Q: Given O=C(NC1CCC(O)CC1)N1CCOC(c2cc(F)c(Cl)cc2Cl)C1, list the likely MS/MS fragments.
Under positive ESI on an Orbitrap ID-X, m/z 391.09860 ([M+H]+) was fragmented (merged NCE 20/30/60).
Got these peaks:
> 30 %: 250.01942 [C10H11Cl2FNO+]. 5–30 %: 81.06980 [C6H9+],135.04791,155.00588 [C8H5ClF+],171.02475,176.96710 [C7H4Cl2F+],182.01695 [C9H6ClFN+],196.03247 [C10H8ClFN+],197.04036,205.99369 [C8H7Cl2FN+],232.00923 [C10H9Cl2FN+],391.09807 [C17H22Cl2FN2O3+]. ≤ 5 %: 161.06363,180.01387 [C10H6ClF+],190.98268 [C8H6Cl2F+],293.02547 [C11H12Cl2FN2O2+].
